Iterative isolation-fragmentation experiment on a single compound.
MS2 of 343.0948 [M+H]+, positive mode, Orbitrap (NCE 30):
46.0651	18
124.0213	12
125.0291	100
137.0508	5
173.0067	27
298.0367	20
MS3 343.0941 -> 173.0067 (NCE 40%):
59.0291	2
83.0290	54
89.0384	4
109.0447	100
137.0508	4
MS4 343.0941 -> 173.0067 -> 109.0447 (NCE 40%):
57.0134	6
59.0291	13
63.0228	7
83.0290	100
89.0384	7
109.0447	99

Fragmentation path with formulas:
C15H20FN2O2S2+ -(C8H14N2S)-> C7H6FO2S+ -(O2S)-> C7H6F+
{"formula": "C15H19FN2O2S2", "smiles": "Cc1cc(S(=O)(=O)NCC(c2ccsc2)N(C)C)ccc1F"}
